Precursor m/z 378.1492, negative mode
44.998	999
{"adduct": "[M+HCOO]-", "candidate_formulas": "C17H23N3O2S (-0.3 ppm), C14H27ClF3NS (+1.5 ppm), C13H26ClF2NO4 (-2.5 ppm), C11H26Cl2FN5O (+3.5 ppm), C19H24ClNO2 (+4.3 ppm); 24 CHNOPSFCl formulas within 5 ppm", "formula": "C17H23N3O2S", "smiles": "CC(C)(C)c1nc2ccccc2n1C1CN(S(=O)(=O)C2CC2)C1", "instrument": "Orbitrap ID-X", "collision_energy": "NCE 60%"}
